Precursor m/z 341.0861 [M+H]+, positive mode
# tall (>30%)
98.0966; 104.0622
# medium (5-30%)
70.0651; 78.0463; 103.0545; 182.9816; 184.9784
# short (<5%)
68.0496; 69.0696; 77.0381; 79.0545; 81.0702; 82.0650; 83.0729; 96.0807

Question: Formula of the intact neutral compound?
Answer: C15H21BrN2O2
Question: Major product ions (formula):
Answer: 104.0622 C8H8+, 103.0545 C8H7+, 98.0966 C6H12N+, 78.0463 C6H6+, 70.0651 C4H8N+
Question: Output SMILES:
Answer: CC(NC(=O)N1CCCC(C)(O)C1)c1ccc(Br)cc1
Question: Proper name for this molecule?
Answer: N-[1-(4-bromophenyl)ethyl]-3-hydroxy-3-methylpiperidine-1-carboxamide
Question: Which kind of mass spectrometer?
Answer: Bruker timsTOF Pro 2
Question: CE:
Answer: 60 eV
Question: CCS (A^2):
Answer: 172.0
